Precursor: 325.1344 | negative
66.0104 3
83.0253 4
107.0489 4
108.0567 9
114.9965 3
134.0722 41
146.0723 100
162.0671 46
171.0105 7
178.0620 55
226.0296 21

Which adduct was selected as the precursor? [M-H]-
Q: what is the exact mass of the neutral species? 326.1413
Give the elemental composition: C14H22N4O3S
The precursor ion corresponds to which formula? C14H21N4O3S-
Major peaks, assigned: 226.0296 C8H8N3O3S-; 171.0105 C7H7O3S-; 108.0567 C5H6N3-
Deduced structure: CC(C(=O)N1CCCCCC1)S(=O)(=O)c1n[nH]c(C2CC2)n1
MS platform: Bruker timsTOF Pro 2
Energy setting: 40 eV
CCS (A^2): 178.1
